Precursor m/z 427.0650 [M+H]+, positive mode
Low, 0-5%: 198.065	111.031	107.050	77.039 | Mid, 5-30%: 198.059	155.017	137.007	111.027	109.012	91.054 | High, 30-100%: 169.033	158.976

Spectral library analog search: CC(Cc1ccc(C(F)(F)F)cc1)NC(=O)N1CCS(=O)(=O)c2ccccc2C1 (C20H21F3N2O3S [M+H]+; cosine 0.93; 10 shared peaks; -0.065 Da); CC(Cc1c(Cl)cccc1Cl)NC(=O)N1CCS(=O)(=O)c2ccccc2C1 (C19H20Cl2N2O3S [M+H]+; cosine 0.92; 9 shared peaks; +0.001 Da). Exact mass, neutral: 426.0572. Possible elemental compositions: C18H11F5N4OS (+0.8 ppm), C21H13F2N2O4P (-0.9 ppm), C19H20Cl2N2O3S (+1.3 ppm), C15H7F5N8O2 (-8.2 ppm), C19H19ClO7S (+8.7 ppm); 322 CHNOPSFCl formulas within 10 ppm. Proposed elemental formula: C19H20Cl2N2O3S. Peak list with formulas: 198.059 C9H12NO2S+, 169.033 C8H9O2S+, 158.976 C7H5Cl2+, 155.017 C7H7O2S+, 91.054 C7H7+. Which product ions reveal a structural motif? 91.054 = benzyl/tropylium, 77.039 = phenyl. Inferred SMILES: CC(Cc1ccc(Cl)cc1Cl)NC(=O)N1CCS(=O)(=O)c2ccccc2C1. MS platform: Bruker timsTOF Pro 2. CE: 60 eV. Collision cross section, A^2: 268.1.
